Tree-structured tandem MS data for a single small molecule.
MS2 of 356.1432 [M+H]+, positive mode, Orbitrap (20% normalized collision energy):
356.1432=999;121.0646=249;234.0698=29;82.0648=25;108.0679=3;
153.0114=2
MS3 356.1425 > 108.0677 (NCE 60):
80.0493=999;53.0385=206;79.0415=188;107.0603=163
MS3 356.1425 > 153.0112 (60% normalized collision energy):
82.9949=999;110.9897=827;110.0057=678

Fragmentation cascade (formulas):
C19H22N3O2S+ -(C13H14NO2S)-> C6H8N2+
C19H22N3O2S+ -(C13H17NO)-> C6H5N2OS+
1. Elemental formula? C19H21N3O2S
2. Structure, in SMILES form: COc1cccc(CN2CCC(c3nnc(-c4ccsc4)o3)CC2)c1
